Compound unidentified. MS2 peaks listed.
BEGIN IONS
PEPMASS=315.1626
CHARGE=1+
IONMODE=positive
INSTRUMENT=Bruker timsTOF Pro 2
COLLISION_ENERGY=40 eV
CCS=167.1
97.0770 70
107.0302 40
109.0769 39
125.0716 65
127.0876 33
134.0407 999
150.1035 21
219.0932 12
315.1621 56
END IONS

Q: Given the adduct [M+H]+, what is the neutral mass? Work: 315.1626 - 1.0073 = 314.1553 Da.
Accurate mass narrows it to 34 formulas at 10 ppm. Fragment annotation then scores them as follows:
C14H20F2N4O2 -0.3 ppm, 99%
C15H24FN2O2P -2.0 ppm, 99%
C17H19FN4O +3.3 ppm, 99%
C14H23FN4OS -7.4 ppm, 99%
C17H19FN4O or C14H20F2N4O2? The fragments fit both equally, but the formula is C17H19FN4O (+3.3 ppm, RDBE 10).
Interpretation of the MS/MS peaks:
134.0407 C8H5FN+, loss of C9H15N3O
127.0876 C6H11N2O+, loss of C11H9FN2
125.0716 C6H9N2O+, loss of C11H11FN2
107.0302 C7H4F+, loss of C10H16N4O
97.0770 C5H9N2+, loss of C12H11FN2O
Structure: Cc1nn(C)cc1C1OCCC1NCc1ccc(F)c(C#N)c1 (C17H19FN4O).
